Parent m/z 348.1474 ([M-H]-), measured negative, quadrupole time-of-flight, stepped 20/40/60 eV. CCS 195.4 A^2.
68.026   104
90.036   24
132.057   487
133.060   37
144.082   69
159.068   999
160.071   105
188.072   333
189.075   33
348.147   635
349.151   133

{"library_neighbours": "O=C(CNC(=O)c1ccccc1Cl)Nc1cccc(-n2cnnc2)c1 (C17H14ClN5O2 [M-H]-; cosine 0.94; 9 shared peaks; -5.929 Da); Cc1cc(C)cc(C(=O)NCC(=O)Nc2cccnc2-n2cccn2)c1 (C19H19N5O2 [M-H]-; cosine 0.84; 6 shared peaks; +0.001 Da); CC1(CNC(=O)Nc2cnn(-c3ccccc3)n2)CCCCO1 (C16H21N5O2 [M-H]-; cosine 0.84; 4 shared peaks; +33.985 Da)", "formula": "C19H19N5O2", "fragments": "188.072 C11H10NO2-; 159.068 C8H7N4-; 68.026 C2H2N3-", "smiles": "Cc1cc(C)cc(C(=O)NCC(=O)Nc2cccc(-n3cnnc3)c2)c1"}
